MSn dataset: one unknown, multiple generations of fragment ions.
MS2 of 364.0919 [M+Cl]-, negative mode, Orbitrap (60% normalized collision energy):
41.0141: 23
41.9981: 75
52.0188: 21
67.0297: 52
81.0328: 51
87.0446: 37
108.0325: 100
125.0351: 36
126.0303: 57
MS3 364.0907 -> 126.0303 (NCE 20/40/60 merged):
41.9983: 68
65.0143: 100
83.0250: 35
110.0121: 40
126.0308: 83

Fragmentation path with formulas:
C13H19ClN3O7- -(C9H15ClO5)-> C4H4N3O2-
Question: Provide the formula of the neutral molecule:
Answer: C13H19N3O7
Question: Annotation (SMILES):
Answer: CC(C)C(=O)OCC1OC(n2ccc(NO)nc2=O)C(O)C1O
